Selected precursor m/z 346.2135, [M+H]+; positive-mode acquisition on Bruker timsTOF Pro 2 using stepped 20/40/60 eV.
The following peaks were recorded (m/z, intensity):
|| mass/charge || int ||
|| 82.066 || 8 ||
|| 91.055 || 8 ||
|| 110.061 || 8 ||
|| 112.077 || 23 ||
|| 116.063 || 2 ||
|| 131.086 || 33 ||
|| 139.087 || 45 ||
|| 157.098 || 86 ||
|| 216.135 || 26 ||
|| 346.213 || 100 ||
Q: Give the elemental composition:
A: C19H27N3O3
Q: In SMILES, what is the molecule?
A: NC(=O)C1(O)CCCN(CCC(=O)NC2CCCc3ccccc32)C1
